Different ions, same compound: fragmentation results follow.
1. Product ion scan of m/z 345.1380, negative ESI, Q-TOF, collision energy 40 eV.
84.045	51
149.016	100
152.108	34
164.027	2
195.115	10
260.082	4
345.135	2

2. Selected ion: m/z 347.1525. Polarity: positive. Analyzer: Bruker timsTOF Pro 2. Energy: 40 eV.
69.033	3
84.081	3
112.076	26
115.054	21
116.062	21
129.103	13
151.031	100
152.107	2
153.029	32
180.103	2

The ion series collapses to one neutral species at 346.1453 from 345.1380 as [M-H]-; 346.1452 from 347.1525 as [M+H]+.
Based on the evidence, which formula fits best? C19H23ClN2O2
Peak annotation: from the [M+H]+ precursor, 151.031 C9H8Cl+; 129.103 C6H13N2O+; 116.062 C9H8+; 115.054 C9H7+; 112.076 C6H10NO+
What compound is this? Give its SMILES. O=C(NC1CCc2cc(Cl)ccc21)C1CCN(C(=O)C2CC2)CC1
